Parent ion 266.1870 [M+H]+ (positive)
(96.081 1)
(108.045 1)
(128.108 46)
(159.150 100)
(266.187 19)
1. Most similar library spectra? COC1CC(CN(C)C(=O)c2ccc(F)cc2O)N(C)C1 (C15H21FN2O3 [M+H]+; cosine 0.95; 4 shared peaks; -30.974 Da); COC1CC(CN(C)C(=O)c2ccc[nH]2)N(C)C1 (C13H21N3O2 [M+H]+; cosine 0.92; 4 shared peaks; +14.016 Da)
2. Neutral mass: 265.1790
3. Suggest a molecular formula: C14H23N3O2
4. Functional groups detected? amide; methoxy; tertiary amine; pyrrolidine
5. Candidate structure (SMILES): COC1CC(CN(C)C(=O)c2[nH]ccc2C)N(C)C1
6. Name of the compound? N-{[(2S,4S)-4-methoxy-1-methylpyrrolidin-2-yl]methyl}-N,3-dimethyl-1H-pyrrole-2-carboxamide
7. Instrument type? Bruker timsTOF Pro 2
8. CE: 20 eV
9. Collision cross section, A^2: 158.0
